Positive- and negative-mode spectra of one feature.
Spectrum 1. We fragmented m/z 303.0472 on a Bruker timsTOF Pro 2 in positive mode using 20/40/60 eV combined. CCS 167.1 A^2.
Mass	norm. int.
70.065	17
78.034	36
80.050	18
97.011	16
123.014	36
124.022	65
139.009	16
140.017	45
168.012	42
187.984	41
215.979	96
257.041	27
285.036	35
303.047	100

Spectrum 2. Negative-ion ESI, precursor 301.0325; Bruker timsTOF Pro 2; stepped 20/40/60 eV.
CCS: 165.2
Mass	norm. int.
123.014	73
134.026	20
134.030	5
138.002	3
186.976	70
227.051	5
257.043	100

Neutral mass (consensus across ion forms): 302.0399 from 303.0472 as [M+H]+, 302.0398 from 301.0325 as [M-H]-
State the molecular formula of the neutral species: C11H14N2O4S2. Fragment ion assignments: from the [M+H]+ precursor, 215.979 C7H6NO3S2+; 187.984 C6H6NO2S2+; 168.012 C7H6NO2S+; 140.017 C6H6NOS+; 124.022 C6H6NS+. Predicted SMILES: O=C(O)CSc1ccc(S(=O)(=O)N2CCCC2)cn1.
